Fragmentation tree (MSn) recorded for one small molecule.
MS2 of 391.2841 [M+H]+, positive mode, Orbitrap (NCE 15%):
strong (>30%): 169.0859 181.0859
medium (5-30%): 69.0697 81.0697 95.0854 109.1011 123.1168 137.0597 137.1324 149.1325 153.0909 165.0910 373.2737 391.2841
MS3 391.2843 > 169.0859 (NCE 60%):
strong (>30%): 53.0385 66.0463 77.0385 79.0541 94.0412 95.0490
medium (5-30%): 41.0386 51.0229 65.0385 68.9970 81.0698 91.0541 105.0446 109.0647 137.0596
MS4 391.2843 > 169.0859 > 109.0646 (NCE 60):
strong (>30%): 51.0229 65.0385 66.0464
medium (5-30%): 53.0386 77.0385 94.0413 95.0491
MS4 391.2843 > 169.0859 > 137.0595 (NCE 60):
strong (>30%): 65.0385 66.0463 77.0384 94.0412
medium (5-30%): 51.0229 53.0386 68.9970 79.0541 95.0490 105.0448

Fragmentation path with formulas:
C24H39O4+ -(C15H26O)-> C9H13O3+ -(C2H4O2)-> C7H9O+
C24H39O4+ -(C15H26O)-> C9H13O3+ -(CH4O)-> C8H9O2+
{"formula": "C24H38O4", "class": "Lipids and lipid-like molecules / Prenol lipids", "smiles": "COC1=C(OC)C(O)C(CC=C(C)CCC=C(C)CCC=C(C)C)C(C)C1=O", "name": "antroquinonol"}
